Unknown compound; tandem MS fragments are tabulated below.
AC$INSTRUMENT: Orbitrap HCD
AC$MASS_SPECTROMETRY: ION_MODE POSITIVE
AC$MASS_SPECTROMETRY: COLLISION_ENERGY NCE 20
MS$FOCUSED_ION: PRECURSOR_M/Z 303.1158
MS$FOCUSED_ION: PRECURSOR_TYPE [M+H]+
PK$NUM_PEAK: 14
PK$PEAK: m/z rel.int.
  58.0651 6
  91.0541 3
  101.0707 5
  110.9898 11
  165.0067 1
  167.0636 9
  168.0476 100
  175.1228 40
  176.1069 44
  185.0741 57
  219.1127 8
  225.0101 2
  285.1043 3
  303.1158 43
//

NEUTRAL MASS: 302.1089
PRECURSOR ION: C16H19N2O2S+
DIAGNOSTIC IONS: 91.0541 = benzyl/tropylium
FORMULA: C16H18N2O2S
RDBE: 9
SMILES: O=C(Cc1ccccc1)NCCCNC(=O)c1cccs1
